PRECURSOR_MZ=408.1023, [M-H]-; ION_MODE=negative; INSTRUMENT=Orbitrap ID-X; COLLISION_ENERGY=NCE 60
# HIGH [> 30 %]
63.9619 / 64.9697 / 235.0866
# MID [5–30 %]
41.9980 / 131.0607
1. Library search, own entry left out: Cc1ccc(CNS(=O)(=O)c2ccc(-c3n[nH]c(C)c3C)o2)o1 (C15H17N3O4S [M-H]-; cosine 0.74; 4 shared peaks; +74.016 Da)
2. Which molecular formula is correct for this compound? C21H19N3O4S
3. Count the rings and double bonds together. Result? 14
4. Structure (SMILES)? Cc1ccc(-c2noc(-c3cccc(S(=O)(=O)NCc4ccc(C)o4)c3)n2)cc1
5. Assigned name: N-[(5-METHYLFURAN-2-YL)METHYL]-3-[3-(4-METHYLPHENYL)-1,2,4-OXADIAZOL-5-YL]BENZENE-1-SULFONAMIDE
